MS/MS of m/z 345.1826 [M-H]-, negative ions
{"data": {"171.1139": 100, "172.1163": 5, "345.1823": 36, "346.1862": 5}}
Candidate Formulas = C12H26N8O2S (-0.2 ppm), C19H26N2O4 (+1.8 ppm), C20H22N6 (-2.1 ppm); 38 CHNOPSFCl formulas within 10 ppm
Formula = C19H26N2O4
Fragments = 171.1139 C8H15N2O2-
Name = 2-{[1-(5,6-dimethyl-2,3-dihydro-1-benzofuran-3-carbonyl)piperidin-4-yl](methyl)amino}acetic acid
Smiles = C(C(=O)O)N(C)C1CCN(C(=O)C2COc3cc(C)c(C)cc32)CC1
Instrument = Bruker timsTOF Pro 2
Collision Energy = 20 eV
Ccs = 191.3
